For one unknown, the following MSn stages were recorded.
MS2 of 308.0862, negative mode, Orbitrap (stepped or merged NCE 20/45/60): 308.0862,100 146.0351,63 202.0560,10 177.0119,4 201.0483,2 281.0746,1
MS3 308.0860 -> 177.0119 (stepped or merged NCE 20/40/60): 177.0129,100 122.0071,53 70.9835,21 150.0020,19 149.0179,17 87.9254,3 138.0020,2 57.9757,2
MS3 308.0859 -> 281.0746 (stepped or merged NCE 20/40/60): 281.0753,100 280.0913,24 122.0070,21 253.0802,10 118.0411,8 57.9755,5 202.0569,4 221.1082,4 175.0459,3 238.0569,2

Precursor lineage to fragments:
C17H14N3OS- -(CHN)-> C16H13N2OS-
- What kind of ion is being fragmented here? [M-H]-
- Formula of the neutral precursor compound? C17H15N3OS
- Structure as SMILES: Cc1ccc(-c2csc(NC(=O)c3ccncc3)n2)cc1C
